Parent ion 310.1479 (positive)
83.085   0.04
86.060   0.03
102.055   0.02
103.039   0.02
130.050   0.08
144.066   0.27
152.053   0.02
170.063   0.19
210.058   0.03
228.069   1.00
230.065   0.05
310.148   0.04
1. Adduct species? [M+H]+
2. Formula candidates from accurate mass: C16H23NO3S (+2.5 ppm), C9H17F6N5 (+5.9 ppm), C8H20ClN9O2 (-7.2 ppm), C11H21F2N5OS (-9.3 ppm); 25 CHNOPSFCl formulas within 10 ppm
3. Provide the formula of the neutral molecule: C16H23NO3S
4. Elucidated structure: O=C(COC1CCCCC1)N1CCOC(c2cccs2)C1
5. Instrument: Bruker timsTOF Pro 2
6. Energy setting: 20 eV
7. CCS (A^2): 176.9
